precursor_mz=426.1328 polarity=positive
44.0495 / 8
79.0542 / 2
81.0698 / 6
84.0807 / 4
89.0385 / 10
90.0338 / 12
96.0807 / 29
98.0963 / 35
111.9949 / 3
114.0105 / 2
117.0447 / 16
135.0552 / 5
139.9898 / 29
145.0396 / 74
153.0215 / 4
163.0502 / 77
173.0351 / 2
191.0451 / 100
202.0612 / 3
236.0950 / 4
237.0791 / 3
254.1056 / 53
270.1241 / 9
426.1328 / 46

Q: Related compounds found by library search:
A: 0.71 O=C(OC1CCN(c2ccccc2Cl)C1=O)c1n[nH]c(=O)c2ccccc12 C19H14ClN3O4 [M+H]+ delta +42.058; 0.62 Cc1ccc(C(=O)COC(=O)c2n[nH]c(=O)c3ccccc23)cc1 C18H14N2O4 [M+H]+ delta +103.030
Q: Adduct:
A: [M+H]+
Q: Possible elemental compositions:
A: C21H20ClN5O3 (+0.1 ppm), C19H22ClF2N5S (+0.6 ppm), C13H24ClN7O5S (+1.7 ppm), C18H26ClF2NO4S (+3.8 ppm), C14H22F2N5O6P (-4.8 ppm); 104 CHNOPSFCl formulas within 5 ppm
Q: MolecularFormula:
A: C21H20ClN5O3
Q: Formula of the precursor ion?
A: C21H21ClN5O3+
Q: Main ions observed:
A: 254.1056 C12H17ClN3O+; 145.0396 C8H5N2O+; 98.0963 C6H12N+
Q: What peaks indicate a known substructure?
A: 84.0807 = tetrahydropyridinium (piperidine type)
Q: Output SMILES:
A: C1CCN(C(=O)c2n[nH]c3ccccc3c2=O)CC1CNC(=O)c1ccncc1Cl
Q: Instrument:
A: Orbitrap ID-X
Q: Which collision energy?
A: merged NCE 20/45/60
